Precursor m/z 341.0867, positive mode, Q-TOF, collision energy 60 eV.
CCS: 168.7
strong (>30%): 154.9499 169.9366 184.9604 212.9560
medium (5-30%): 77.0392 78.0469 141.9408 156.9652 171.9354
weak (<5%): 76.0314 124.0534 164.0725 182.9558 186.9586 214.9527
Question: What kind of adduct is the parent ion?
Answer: [M+H]+
Question: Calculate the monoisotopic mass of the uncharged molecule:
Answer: 340.0786
Question: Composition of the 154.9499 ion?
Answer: C6H4Br+
Question: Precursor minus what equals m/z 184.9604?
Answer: C8H16N2O
Question: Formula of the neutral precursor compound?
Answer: C15H21BrN2O2
Question: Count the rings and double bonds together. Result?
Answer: 6
Question: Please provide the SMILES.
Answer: COc1ccc(Br)c(C(=O)N2CCCC(C(C)N)C2)c1
